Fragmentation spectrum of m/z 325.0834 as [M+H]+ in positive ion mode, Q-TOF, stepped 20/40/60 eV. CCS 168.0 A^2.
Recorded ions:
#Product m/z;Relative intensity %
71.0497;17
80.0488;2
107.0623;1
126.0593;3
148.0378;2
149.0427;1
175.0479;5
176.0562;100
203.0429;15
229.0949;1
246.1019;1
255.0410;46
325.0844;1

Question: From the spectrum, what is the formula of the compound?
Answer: C12H15F3N2O3S
Question: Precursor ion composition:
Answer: C12H16F3N2O3S+
Question: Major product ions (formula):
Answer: 255.0410 C8H10F3N2O2S+; 203.0429 C8H6F3N2O+; 175.0479 C7H6F3N2+; 71.0497 C4H7O+
Question: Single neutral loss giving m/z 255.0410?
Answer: C4H6O
Question: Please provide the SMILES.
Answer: CC(C)C(=O)Nc1cc(C(F)(F)F)ccc1NS(C)(=O)=O
